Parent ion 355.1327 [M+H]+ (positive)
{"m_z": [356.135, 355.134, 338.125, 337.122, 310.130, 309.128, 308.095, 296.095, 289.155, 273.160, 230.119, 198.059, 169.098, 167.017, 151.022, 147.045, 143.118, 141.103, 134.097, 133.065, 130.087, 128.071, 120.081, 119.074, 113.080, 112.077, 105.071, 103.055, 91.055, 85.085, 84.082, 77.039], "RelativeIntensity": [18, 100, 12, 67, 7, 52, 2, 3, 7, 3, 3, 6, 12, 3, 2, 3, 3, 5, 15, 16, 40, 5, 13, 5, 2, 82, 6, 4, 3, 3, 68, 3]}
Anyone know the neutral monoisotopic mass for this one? 354.1249
Possible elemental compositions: C16H22N2O5S (+1.4 ppm), C18H24Cl2N2O (-3.2 ppm), C16H22F4O2S (-6.3 ppm), C13H26N2O5S2 (-8.2 ppm), C13H18N6O6 (-9.5 ppm); 90 CHNOPSFCl formulas within 10 ppm
Proposed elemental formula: C16H22N2O5S
Peak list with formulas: 337.122 C16H21N2O4S+; 309.128 C15H21N2O3S+; 134.097 C9H12N+; 133.065 C9H9O+; 130.087 C6H12NO2+; 120.081 C8H10N+; 112.077 C6H10NO+; 84.082 C5H10N+
Observed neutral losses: H2O (water) to 337.122; CH2O2 (formic acid (or H2O + CO)) to 309.128
Substructure-indicative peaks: 84.082 = tetrahydropyridinium (piperidine type)
Any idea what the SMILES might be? CNS(=O)(=O)c1ccc(CCC(=O)N2CCCC(C(=O)O)C2)cc1
Which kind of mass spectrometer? Bruker timsTOF Pro 2
CE: 20/40/60 eV combined
CCS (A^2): 170.4
